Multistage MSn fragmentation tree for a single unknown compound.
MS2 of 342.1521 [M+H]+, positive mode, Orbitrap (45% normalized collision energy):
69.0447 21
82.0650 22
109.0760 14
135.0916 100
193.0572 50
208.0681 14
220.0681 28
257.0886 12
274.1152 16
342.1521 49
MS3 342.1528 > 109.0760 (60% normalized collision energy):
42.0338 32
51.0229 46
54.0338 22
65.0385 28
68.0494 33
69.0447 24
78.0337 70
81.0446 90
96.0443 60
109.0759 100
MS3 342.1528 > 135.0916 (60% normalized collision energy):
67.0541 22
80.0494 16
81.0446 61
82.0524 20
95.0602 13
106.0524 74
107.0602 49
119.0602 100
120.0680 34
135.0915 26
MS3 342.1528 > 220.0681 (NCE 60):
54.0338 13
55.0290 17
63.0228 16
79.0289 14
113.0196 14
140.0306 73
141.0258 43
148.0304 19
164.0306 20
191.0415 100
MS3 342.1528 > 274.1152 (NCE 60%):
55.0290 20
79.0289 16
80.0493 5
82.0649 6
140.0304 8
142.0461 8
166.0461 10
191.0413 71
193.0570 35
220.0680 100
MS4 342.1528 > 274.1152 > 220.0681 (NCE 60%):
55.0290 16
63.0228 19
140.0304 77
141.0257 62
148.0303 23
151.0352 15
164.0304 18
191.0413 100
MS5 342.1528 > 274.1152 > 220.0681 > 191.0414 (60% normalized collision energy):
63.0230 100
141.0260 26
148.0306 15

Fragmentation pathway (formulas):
C18H18F2N5+ -(C12H9F2N3)-> C6H9N2+
C18H18F2N5+ -(C10H7F2N3)-> C8H11N2+
C18H18F2N5+ -(C7H10N2)-> C11H8F2N3+
C18H18F2N5+ -(C3H4N2)-> C15H14F2N3+ -(C4H6)-> C11H8F2N3+ -(CH3N)-> C10H5F2N2+
formula: C18H17F2N5
smiles: Fc1cccc(F)c1-c1ccc(N2CCC(c3ncc[nH]3)CC2)nn1
